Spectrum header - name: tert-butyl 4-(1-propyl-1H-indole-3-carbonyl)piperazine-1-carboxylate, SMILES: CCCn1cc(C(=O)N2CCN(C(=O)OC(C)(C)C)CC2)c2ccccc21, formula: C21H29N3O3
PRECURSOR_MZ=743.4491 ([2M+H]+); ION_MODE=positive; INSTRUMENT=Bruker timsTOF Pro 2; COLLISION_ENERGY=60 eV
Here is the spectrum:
113.071 (3, C5H9N2O+), 157.062 (7, C6H9N2O3+), 186.092 (100, C12H12NO+), 316.165 (24, C17H22N3O3+)
CCS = 291.5
